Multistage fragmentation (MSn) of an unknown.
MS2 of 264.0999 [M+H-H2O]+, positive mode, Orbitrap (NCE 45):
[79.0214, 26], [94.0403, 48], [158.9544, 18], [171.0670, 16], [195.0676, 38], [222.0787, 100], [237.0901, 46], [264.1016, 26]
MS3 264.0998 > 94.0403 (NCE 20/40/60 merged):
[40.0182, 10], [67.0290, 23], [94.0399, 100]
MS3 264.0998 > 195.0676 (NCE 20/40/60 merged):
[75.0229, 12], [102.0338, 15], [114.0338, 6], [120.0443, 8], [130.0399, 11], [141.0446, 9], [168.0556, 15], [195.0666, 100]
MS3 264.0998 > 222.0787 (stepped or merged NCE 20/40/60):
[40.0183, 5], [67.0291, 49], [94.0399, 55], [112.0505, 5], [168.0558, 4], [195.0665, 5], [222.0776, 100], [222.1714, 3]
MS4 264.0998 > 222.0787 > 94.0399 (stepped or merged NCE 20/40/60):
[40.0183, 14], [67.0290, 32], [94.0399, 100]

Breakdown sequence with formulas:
C13H10N7+ -(C9H6N4)-> C4H4N3+
C13H10N7+ -(C2H3N3)-> C11H7N4+
C13H10N7+ -(CH2N2)-> C12H8N5+ -(C8H4N2)-> C4H4N3+
formula: C13H11N7O
smiles: Nc1nccnc1C(=O)Nc1ccccc1-c1ncn[nH]1
